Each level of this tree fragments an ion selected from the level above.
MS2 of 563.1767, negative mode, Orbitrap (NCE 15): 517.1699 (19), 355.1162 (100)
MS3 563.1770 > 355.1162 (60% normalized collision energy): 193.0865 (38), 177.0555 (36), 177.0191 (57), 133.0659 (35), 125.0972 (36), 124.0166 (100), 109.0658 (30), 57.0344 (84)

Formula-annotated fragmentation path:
C27H31O13- -(C7H12O7)-> C20H19O6-
Selected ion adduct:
[M+HCOO]-
Based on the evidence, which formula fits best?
C26H30O11
Deduced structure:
CC(C)=CCc1c(OC2OC(CO)C(O)C(O)C2O)cc(O)c2c1OC(c1ccc(O)cc1)C(O)C2=O
Molecule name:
Phellamurin
Which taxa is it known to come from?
Phellodendron amurense, Phellodendron chinense, among others
